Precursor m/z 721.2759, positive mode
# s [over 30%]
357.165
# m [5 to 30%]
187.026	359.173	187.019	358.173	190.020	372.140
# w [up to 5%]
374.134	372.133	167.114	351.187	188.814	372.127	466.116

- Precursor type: [2M+Na]+
- State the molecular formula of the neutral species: C20H19N3O3
- MS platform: Bruker timsTOF Pro 2
- Energy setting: 40 eV
- CCS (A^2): 259.0
